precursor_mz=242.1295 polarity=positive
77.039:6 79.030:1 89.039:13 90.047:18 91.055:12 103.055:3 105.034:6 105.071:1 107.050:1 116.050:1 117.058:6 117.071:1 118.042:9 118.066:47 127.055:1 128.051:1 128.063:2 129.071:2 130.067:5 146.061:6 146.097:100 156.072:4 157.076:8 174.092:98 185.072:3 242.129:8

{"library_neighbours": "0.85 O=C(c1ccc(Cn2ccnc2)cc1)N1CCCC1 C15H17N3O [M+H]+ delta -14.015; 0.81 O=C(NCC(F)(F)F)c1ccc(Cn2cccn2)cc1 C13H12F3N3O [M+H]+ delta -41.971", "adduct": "[M+H]+", "neutral_mass": "241.1215", "candidate_formulas": "C6H17ClFN7 (+1.8 ppm), C14H15N3O (+3.0 ppm), C13H20ClNO (-4.6 ppm), C7H12FN9 (+9.3 ppm); 11 CHNOPSFCl formulas within 10 ppm", "formula": "C14H15N3O", "fragments": "174.092 C11H12NO+, 157.076 C10H9N2+, 146.097 C10H12N+, 118.066 C8H8N+, 91.055 C7H7+, 90.047 C7H6+, 89.039 C7H5+, 77.039 C6H5+", "smiles": "O=C(c1ccc(Cn2cccn2)cc1)N1CCC1", "instrument": "Bruker timsTOF Pro 2", "collision_energy": "stepped 20/40/60 eV", "ccs": "159.7"}
